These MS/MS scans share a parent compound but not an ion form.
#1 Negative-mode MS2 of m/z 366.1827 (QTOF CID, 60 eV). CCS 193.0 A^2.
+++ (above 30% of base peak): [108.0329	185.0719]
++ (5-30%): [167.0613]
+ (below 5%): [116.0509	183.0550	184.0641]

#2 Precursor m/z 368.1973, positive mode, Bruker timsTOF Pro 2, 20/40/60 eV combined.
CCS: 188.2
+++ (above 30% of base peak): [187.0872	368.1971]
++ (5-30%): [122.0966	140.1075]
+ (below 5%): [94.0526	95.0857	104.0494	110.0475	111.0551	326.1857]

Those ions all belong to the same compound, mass 367.1900 from 366.1827 as [M-H]-; 367.1900 from 368.1973 as [M+H]+.
{"formula": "C21H25N3O3", "fragments": "from the [M+H]+ precursor, 326.1857 C19H24N3O2+; 187.0872 C11H11N2O+; 140.1075 C8H14NO+; 122.0966 C8H12N+; 111.0551 C5H7N2O+", "smiles": "N(C(=O)CCC1CCN(C(C)=O)CC1)c1cnccc1Oc1ccccc1", "name": "3-(1-acetylpiperidin-4-yl)-N-(4-phenoxypyridin-3-yl)propanamide"}
